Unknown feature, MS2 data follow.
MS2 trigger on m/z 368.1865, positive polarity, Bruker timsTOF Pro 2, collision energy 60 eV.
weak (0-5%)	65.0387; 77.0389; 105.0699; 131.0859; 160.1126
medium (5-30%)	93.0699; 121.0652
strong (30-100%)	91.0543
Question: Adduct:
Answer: [M+H]+
Question: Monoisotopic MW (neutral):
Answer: 367.1784
Question: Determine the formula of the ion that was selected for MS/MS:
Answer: C22H26NO4+
Question: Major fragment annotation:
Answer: 160.1126 C11H14N+, 131.0859 C10H11+, 121.0652 C8H9O+, 93.0699 C7H9+, 91.0543 C7H7+, 65.0387 C5H5+
Question: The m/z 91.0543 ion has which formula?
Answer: C7H7+
Question: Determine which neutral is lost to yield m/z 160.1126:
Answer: C11H12O4
Question: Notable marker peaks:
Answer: 91.0543 = benzyl/tropylium; 77.0389 = phenyl
Question: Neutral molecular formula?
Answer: C22H25NO4
Question: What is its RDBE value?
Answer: 11
Question: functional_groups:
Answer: ester; amide; methoxy; benzene ring; piperidine
Question: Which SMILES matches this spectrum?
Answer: c1ccc(CC(=O)N2CCC(C(=O)OC)(c3ccccc3)CC2)c(OC)c1
